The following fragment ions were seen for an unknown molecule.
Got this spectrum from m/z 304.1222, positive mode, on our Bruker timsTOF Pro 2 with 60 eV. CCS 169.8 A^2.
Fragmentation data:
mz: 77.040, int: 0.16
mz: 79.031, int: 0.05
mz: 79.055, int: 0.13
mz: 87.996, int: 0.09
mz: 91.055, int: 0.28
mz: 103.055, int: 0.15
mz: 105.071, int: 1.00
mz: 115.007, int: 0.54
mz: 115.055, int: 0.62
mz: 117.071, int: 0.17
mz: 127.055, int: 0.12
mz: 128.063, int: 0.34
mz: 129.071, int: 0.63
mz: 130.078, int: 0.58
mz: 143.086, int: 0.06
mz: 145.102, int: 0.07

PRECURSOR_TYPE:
[M+H]+
The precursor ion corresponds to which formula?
C16H19ClN3O+
Main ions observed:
129.071 C10H9+; 115.055 C9H7+; 105.071 C8H9+
What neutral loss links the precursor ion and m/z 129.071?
C6H10ClN3O
What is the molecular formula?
C16H18ClN3O
In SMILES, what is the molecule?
Cc1cccc(C2CCCN2C(=O)Cn2cc(Cl)cn2)c1
